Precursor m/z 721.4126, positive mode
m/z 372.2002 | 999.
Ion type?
[2M+Na]+
Q: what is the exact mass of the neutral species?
349.2114
Formula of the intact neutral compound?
C17H27N5O3
Instrument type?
Bruker timsTOF Pro 2
Collision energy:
20/40/60 eV combined
Collision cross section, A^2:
261.3
